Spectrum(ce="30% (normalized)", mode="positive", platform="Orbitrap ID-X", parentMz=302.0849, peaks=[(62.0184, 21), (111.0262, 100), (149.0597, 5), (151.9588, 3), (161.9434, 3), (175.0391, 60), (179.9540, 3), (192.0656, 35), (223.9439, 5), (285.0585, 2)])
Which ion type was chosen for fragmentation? [M+H]+
Based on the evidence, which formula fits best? C16H15NO3S
Formula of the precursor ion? C16H16NO3S+
Fragmentation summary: 192.0656 C10H10NO3+, 175.0391 C10H7O3+, 149.0597 C9H9O2+, 111.0262 C6H7S+
Canonical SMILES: COc1cccc2cc(C(=O)NCCc3ccsc3)oc12
